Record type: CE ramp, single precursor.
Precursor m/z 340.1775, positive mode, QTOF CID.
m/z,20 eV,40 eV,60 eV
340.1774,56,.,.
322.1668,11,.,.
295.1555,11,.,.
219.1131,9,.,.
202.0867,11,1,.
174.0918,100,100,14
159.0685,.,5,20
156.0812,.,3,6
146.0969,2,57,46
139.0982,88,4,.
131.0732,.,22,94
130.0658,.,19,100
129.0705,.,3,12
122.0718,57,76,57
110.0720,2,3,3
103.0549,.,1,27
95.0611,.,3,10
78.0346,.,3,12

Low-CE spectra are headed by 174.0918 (C11H12NO+); high-CE spectra are headed by 130.0658 (C9H8N+).
{"adduct": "[M+H]+", "fragments": "322.1668 C18H20N5O+, 202.0867 C12H12NO2+, 174.0918 C11H12NO+, 159.0685 C8H7N4+, 146.0969 C10H12N+, 139.0982 C6H11N4+, 131.0732 C9H9N+, 130.0658 C9H8N+", "formula": "C18H21N5O2", "smiles": "CCOc1cccc2[nH]cc(CC(=O)NC3(c4nnc[nH]4)CCC3)c12"}
